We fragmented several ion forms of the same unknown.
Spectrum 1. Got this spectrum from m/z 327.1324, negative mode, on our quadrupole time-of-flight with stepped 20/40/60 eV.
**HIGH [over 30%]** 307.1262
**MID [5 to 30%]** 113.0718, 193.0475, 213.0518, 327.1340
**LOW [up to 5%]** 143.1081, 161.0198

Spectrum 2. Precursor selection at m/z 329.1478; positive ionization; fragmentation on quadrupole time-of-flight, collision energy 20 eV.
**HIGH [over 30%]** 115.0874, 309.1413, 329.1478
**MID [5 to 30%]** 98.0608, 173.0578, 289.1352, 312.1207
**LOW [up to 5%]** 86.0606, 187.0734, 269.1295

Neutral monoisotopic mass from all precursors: 328.1397 from 327.1324 as [M-H]-, 328.1405 from 329.1478 as [M+H]+.
FORMULA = C16H19F3N2O2
FRAGMENTS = from the [M+H]+ precursor, 309.1413 C16H19F2N2O2+; 289.1352 C16H18FN2O2+; 173.0578 C9H8F3+; 115.0874 C5H11N2O+; 98.0608 C5H8NO+
SMILES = CC(CC(=O)N1CCC(C(N)=O)C1)c1ccc(C(F)(F)F)cc1
